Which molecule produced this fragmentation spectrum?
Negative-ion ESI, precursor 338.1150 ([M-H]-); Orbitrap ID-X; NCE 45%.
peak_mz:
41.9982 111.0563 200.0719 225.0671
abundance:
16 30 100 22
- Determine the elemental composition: C18H17N3O4
- SMILES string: c1(=O)c(C(=O)Nc2onc(C)c2C)c(O)c2cccc3c2n1CCC3
